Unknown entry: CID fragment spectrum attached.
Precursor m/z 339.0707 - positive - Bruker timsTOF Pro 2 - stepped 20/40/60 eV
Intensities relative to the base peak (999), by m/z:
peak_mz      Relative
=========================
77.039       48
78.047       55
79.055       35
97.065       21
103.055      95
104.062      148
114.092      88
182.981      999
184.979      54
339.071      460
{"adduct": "[M+H]+", "formula": "C15H19BrN2O2", "groups": "urea; benzene ring; aryl bromide", "smiles": "Cc1cc(CNC(=O)NC2CC3CCC2O3)ccc1Br"}
